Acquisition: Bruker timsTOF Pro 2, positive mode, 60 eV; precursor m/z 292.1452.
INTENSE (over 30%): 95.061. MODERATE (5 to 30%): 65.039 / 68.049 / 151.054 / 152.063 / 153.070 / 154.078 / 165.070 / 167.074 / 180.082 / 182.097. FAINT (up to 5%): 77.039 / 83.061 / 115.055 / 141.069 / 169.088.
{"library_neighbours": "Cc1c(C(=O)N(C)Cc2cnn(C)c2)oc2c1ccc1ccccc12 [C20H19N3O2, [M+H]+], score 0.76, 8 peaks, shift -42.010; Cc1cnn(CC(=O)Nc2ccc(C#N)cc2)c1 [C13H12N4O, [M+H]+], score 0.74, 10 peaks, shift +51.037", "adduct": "[M+H]+", "formula": "C18H17N3O", "fragments": "167.074 C12H9N+; 154.078 C12H10+; 153.070 C12H9+; 152.063 C12H8+; 95.061 C5H7N2+", "diagnostic_ions": "77.039 = phenyl", "smiles": "Cc1cnn(CC(=O)Nc2ccc(-c3ccccc3)cc2)c1"}
